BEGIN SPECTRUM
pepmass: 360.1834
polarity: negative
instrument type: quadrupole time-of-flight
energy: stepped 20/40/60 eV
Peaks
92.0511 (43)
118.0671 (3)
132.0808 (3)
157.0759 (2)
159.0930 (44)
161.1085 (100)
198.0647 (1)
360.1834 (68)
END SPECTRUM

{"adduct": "[M-H]-", "neutral_mass": "361.1903", "candidate_formulas": "C21H23N5O (+1.2 ppm), C14H29F2NO7 (-1.5 ppm), C18H24FN5O2 (-2.0 ppm), C15H30F3NO3S (+2.3 ppm), C11H26F3N7OS (+9.7 ppm); 43 CHNOPSFCl formulas within 10 ppm", "formula": "C21H23N5O", "precursor_ion": "C21H22N5O-", "smiles": "Cc1c(NC(=O)N2CCC(Nc3ccccc3)C2)cnn1-c1ccccc1", "name": "N-(5-methyl-1-phenyl-1H-pyrazol-4-yl)-3-(phenylamino)pyrrolidine-1-carboxamide"}
